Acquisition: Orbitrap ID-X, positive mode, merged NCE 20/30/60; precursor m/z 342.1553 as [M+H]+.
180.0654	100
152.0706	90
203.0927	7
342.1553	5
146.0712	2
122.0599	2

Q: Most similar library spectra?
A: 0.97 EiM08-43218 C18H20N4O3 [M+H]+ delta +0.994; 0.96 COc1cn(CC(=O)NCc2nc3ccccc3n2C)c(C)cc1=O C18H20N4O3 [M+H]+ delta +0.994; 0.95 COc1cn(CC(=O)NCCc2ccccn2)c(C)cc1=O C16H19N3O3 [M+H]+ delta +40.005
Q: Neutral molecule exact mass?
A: 341.1488
Q: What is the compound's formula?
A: C17H19N5O3
Q: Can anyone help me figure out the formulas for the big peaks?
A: 203.0927 C10H11N4O+; 180.0654 C9H10NO3+; 152.0706 C8H10NO2+
Q: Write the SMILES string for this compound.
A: c1cccc2nnc(CCNC(=O)Cn3cc(OC)c(=O)cc3C)n12
